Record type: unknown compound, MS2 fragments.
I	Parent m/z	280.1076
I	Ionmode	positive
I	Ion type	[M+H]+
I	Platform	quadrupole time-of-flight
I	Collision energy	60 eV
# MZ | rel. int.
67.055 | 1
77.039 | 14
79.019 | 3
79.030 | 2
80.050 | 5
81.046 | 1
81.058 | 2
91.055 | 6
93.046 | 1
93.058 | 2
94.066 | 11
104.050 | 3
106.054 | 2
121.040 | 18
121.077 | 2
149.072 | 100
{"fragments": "149.072 C8H9N2O+; 121.040 C6H5N2O+", "formula": "C11H13F4N3O", "groups": "amide, pyrazole", "smiles": "O=C(NCC(F)(F)C(F)F)c1[nH]nc2c1CCCC2"}
